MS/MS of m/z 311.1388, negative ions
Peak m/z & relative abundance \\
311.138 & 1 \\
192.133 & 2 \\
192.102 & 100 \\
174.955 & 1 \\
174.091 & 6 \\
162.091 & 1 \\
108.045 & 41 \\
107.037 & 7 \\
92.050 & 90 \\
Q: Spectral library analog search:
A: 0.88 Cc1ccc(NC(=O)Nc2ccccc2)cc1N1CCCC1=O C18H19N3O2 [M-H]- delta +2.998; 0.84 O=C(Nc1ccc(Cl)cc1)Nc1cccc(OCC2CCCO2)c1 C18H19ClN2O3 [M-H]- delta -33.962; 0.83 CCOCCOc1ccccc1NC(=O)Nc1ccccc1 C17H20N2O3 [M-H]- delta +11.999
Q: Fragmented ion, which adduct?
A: [M-H]-
Q: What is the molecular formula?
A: C18H20N2O3
Q: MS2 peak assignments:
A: 192.102 C11H14NO2-; 108.045 C6H6NO-; 92.050 C6H6N-
Q: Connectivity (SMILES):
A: O=C(Nc1ccccc1)Nc1ccccc1OCC1CCCO1
Q: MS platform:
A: Orbitrap ID-X
Q: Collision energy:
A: NCE 20
